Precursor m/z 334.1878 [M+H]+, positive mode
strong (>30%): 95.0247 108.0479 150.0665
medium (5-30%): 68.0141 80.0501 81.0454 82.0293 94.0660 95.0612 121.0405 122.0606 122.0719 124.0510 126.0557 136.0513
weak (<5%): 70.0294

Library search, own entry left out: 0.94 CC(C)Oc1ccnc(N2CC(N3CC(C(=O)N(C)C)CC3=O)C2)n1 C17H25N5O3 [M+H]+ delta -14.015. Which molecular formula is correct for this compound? C16H23N5O3. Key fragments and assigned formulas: 150.0665 C7H8N3O+, 124.0510 C5H6N3O+, 122.0719 C6H8N3+, 122.0606 C7H8NO+, 121.0405 C6H5N2O+, 95.0247 C4H3N2O+, 82.0293 C4H4NO+, 81.0454 C4H5N2+. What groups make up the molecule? amide; lactam; pyrimidine. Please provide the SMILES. CNC(=O)C1CC(=O)N(C2CN(c3nccc(OC(C)C)n3)C2)C1. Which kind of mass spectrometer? Bruker timsTOF Pro 2. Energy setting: 60 eV. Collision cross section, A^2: 182.6.
